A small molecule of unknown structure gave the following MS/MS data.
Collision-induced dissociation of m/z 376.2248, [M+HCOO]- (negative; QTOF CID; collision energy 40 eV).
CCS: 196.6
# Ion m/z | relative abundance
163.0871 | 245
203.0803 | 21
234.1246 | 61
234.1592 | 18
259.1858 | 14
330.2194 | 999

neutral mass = 331.2260
precursor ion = C20H30N3O4-
fragments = 330.2194 C19H28N3O2-, 234.1246 C12H16N3O2-, 163.0871 C9H11N2O-
neutral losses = CH2O2 (formic acid from the adduct) to 330.2194
formula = C19H29N3O2
rdbe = 7
groups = amide, tertiary amine, benzene ring
smiles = CC1CCC(N(C)CC(=O)Nc2cccc(C(=O)NCC)c2)CC1
name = N-ethyl-3-{2-[methyl(4-methylcyclohexyl)amino]acetamido}benzamide
